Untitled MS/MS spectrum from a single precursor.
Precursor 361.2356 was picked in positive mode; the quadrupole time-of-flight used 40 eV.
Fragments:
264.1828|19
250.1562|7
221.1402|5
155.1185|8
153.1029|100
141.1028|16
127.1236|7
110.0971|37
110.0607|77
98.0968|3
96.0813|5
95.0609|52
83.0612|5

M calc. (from [M+H]+): 361.2356 - 1.0073 = 360.2283 Da
Candidates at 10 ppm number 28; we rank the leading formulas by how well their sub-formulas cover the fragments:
C18H28N6O2 +2.6 ppm, 100%
C15H29FN6O3 -0.5 ppm, 99%
C16H33N4O3P -2.0 ppm, 99%
C17H33ClN4O2 -2.4 ppm, 99%
C17H32N2O6 +6.3 ppm, 98%
C18H28N6O2 or C15H29FN6O3? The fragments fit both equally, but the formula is C18H28N6O2 (+2.6 ppm, RDBE 8).
Assigned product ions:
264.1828 C13H22N5O+, loss of C5H7NO
153.1029 C8H13N2O+, loss of C10H16N4O
110.0971 C7H12N+, loss of C11H17N5O2
110.0607 C6H8NO+, loss of C12H21N5O
95.0609 C5H7N2+, loss of C13H22N4O2
Q: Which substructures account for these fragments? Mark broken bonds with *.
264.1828 *CN1CCC(CNC(=O)NCc2cnn(C)c2)CC1
110.0971 *CC1CCN(C*)CC1
110.0607 *Cc1nc(C)c(C)o1
95.0609 *Cc1cnn(C)c1
The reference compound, Cc1nc(CN2CCC(CNC(=O)NCc3cnn(C)c3)CC2)oc1C, has the formula C18H28N6O2.
